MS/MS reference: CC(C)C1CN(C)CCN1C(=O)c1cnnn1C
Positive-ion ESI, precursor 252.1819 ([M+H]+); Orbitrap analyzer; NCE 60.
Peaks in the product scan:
strong (>30%): 42.0337 44.0493 56.0492 58.0649 70.0284 82.0284 97.0757 113.0706
medium (5-30%): 54.0336 55.0540 69.0444 70.0648 82.0647 84.0440 84.0805 85.0756 98.0835 112.1117 123.0549 125.0707
